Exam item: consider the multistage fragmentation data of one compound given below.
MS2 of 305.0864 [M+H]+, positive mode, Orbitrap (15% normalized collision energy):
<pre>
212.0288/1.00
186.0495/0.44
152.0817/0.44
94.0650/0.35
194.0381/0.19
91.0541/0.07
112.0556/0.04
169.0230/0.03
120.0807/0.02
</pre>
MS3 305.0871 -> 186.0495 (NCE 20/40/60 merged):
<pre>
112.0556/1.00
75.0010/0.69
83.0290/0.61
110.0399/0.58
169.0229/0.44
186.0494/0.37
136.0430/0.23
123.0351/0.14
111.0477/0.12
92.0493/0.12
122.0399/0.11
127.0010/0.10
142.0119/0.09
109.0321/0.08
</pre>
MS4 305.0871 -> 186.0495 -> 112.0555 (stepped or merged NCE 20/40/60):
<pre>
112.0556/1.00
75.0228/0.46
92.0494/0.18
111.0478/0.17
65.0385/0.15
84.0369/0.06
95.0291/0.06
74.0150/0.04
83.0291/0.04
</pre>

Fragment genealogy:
C14H14FN4OS+ -(C7H5NO)-> C7H9FN3S+ -(CH2N2S)-> C6H7FN+
{"formula": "C14H13FN4OS", "smiles": "O=C(NNC(=S)Nc1ccc(F)cc1)Nc1ccccc1"}
